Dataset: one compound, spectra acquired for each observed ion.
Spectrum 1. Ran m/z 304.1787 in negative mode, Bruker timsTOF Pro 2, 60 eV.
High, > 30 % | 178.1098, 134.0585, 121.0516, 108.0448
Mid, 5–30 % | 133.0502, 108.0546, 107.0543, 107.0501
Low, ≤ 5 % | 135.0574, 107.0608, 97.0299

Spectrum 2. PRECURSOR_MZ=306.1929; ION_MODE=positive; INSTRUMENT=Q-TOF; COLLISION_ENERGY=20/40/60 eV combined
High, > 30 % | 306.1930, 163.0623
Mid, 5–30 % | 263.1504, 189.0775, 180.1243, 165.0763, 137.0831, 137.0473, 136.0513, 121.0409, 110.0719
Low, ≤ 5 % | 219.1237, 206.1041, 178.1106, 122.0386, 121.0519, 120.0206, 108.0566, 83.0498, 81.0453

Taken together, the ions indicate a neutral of 305.1860 from 304.1787 as [M-H]-, 305.1856 from 306.1929 as [M+H]+.
{"formula": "C15H23N5O2", "fragments": "from the [M-H]- precursor, 178.1098 C8H12N5-; 133.0502 C6H5N4-; 121.0516 C5H5N4-; 108.0448 C6H6NO-; 107.0501 C7H7O-", "smiles": "CC1CC(C(=O)Nc2cnc(N3CCNCC3)nc2)C(C)O1"}
